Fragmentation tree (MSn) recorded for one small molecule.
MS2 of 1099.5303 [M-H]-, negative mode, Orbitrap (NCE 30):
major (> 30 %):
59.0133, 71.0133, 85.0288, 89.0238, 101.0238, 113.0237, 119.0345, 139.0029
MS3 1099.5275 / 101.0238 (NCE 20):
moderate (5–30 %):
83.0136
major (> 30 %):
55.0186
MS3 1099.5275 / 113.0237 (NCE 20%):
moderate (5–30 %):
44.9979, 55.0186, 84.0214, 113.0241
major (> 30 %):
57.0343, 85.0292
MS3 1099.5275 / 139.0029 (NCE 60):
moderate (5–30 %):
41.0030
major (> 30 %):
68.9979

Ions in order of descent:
C54H83O23-, minus C50H78O20 gives C4H5O3-
C54H83O23-, minus C49H78O20 gives C5H5O3-
State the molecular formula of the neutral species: C54H84O23
Which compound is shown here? Sodium aescinate
Give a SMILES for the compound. C12CC=C3C4CC(C)(C)C5OC(CC3(C)C1(C)CCC1C(C)(CO)C(OC3OC(C(=O)O)C(OC6OC(CO)C(O)C(O)C6O)C(O)C3OC3OCC(O)C(O)C3O)CCC12C)C4(COC(=O)C(C)C(C)OC(C)=O)C5O
